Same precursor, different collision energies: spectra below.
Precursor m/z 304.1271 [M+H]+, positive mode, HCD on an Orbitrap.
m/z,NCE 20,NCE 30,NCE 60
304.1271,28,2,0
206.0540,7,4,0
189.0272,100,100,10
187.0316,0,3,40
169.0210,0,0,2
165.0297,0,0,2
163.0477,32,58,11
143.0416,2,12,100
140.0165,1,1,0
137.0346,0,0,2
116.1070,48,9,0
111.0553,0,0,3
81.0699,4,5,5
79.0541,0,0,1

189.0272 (C7H4F3N2O+) rules the low-energy spectrum, and 143.0416 (C6H5F2N2+) rules the high-energy one.
Fragments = 189.0272 C7H4F3N2O+; 163.0477 C6H6F3N2+; 143.0416 C6H5F2N2+; 116.1070 C6H14NO+
Formula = C13H16F3N3O2
Smiles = O=C(Nc1ccc(C(F)(F)F)nc1)NC1(CO)CCCC1
